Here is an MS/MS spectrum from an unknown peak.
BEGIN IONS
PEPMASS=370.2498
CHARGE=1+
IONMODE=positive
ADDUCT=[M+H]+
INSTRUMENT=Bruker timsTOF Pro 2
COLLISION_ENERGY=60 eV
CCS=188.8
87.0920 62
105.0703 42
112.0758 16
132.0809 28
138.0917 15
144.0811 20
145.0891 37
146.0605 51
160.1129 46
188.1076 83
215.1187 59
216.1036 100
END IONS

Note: [M+H]+ assumed; M = 370.2498 - 1.0073 = 369.2425 Da.
10 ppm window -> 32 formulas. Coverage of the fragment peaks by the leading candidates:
C19H32FN3O3 -0.7 ppm, 62%
C13H33FN7O2P +2.1 ppm, 64%
C22H31N3O2 +2.4 ppm, 100%
C17H32ClN7 +4.7 ppm, 73%
C15H28FN9O +6.6 ppm, 72%
Most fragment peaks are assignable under C22H31N3O2, so it is kept (+2.4 ppm, RDBE 9).
Interpretation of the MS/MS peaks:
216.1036 C13H14NO2+, loss of C9H18N2
215.1187 C13H15N2O+, loss of C9H17NO
188.1076 C12H14NO+, loss of C10H18N2O
160.1129 C11H14N+, loss of C11H18N2O2
146.0605 C9H8NO+, loss of C13H24N2O
105.0703 C8H9+, loss of C14H23N3O2
87.0920 C4H11N2+, loss of C18H21NO2
Candidate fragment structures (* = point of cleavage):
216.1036 *C(=O)C1CCN(c2cc(C)cc(C)c2)C1=O
188.1076 *C1CCN(c2cc(C)cc(C)c2)C1=O
146.0605 *C(=O)N(*)c1cc(C)cc(C)c1
105.0703 *c1cc(C)cc(C)c1
Record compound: 3-(4-cyclopentylpiperazine-1-carbonyl)-1-(3,5-dimethylphenyl)pyrrolidin-2-one [C22H31N3O2] C1CN(C(=O)C2CCN(c3cc(C)cc(C)c3)C2=O)CCN1C1CCCC1
Spatial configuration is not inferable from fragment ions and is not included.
